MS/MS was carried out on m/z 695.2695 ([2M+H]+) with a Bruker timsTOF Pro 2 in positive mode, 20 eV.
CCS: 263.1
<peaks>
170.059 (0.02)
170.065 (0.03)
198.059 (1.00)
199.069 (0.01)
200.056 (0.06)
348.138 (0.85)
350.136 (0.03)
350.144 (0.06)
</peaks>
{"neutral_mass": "347.1304", "formula": "C17H21N3O3S", "precursor_ion": "C34H43N6O6S2+", "fragments": "348.138 C17H22N3O3S+, 198.059 C9H12NO2S+", "smiles": "NC(=O)Cc1ccc(NC(=O)C2CSCN2C(=O)C2CCC2)cc1", "name": "N-[4-(carbamoylmethyl)phenyl]-3-cyclobutanecarbonyl-1,3-thiazolidine-4-carboxamide"}
